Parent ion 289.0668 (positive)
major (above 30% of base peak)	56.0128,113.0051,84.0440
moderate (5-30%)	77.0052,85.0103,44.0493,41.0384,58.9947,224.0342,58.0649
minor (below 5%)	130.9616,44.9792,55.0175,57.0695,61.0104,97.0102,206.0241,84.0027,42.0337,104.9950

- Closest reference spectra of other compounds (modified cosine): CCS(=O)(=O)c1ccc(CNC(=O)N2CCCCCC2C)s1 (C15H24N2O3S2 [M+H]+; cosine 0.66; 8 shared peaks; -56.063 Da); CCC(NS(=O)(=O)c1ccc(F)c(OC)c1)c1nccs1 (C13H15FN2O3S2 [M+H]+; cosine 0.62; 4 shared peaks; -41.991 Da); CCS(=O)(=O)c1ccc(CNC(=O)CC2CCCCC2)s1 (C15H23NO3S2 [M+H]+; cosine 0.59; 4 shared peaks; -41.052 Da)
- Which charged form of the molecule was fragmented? [M+H]+
- Candidate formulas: C9H18FO5PS (-0.5 ppm), C8H12ClF3N4O2 (-2.0 ppm), C11H16N2O3S2 (-2.5 ppm), C11H8N6O4 (-4.1 ppm), C11H13F5OS (-4.2 ppm); 28 CHNOPSFCl formulas within 5 ppm
- Molecular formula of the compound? C11H16N2O3S2
- Which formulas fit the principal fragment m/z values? 130.9616 C4H3OS2+, 85.0103 C4H5S+, 84.0440 C4H6NO+, 77.0052 C2H5OS+, 58.0649 C3H8N+, 56.0128 C2H2NO+, 44.0493 C2H6N+, 41.0384 C3H5+
- Candidate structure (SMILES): CCS(=O)(=O)c1ccc(CNC(=O)N2CCC2)s1
- Name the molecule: N-{[5-(ethanesulfonyl)thiophen-2-yl]methyl}azetidine-1-carboxamide
- MS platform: Orbitrap ID-X
- Collision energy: NCE 60
